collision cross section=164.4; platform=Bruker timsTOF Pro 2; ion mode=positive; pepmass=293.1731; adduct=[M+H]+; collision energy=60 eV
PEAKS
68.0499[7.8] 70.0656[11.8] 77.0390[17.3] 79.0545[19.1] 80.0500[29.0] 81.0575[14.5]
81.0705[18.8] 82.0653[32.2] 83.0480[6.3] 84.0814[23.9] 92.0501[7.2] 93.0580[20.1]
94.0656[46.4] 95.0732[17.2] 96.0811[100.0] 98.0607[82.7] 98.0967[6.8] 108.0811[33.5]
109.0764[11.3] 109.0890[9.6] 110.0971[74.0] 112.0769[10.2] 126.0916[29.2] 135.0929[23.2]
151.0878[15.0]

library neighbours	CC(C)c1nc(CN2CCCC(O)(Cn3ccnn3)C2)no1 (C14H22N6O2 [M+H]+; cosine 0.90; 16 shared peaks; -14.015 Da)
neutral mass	292.1648
candidate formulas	C15H23F3O2 (+2.8 ppm), C13H20N6O2 (+3.6 ppm), C10H21F5N4 (-9.6 ppm); 17 CHNOPSFCl formulas within 10 ppm
formula	C13H20N6O2
precursor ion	C13H21N6O2+
fragments	126.0916 C7H12NO+, 110.0971 C7H12N+, 108.0811 C7H10N+, 98.0607 C5H8NO+, 96.0811 C6H10N+, 94.0656 C6H8N+, 82.0653 C5H8N+, 80.0500 C5H6N+
groups	alcohol; tertiary amine; piperidine
name	1-[(5-ethyl-1,2,4-oxadiazol-3-yl)methyl]-3-[(1H-1,2,3-triazol-1-yl)methyl]piperidin-3-ol
smiles	CCc1nc(CN2CCCC(O)(Cn3ccnn3)C2)no1
